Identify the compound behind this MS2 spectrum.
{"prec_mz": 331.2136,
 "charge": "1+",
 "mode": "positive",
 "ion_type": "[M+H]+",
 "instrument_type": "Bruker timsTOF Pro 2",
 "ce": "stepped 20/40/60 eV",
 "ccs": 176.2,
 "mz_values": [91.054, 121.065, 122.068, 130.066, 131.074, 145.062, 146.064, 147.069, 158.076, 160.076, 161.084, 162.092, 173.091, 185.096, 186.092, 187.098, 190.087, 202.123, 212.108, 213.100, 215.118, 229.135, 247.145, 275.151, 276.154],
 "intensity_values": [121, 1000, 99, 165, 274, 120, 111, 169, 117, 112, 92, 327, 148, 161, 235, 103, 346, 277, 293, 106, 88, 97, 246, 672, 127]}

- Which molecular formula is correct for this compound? C18H26N4O2
- Compound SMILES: COc1ccc(CC(C)CNC(=O)c2cn(C(C)(C)C)nn2)cc1
